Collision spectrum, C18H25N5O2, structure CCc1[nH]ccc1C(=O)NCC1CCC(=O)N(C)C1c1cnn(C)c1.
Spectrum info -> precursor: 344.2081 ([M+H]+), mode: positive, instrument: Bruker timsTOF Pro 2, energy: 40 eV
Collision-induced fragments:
206.129|25%
194.129|49%
175.087|22%
163.087|16%
149.108|12%
148.099|7%
147.093|12%
135.093|4%
133.077|100%
122.061|81%
121.077|36%
108.082|3%
95.061|4%
94.066|7%
Collision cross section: 186.9
